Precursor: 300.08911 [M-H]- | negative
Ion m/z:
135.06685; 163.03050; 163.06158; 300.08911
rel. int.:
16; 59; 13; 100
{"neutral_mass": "301.0975", "formula": "C14H12FN5O2", "fragments": "163.06158 C7H7N4O-; 135.06685 C6H7N4-", "groups": "amide, benzene ring, pyrazole, aryl fluoride", "smiles": "c1(C(=O)Nc2nnc(-c3cc(C)nn3C)o2)ccc(F)cc1", "instrument": "Orbitrap ID-X", "collision_energy": "20% (normalized)"}
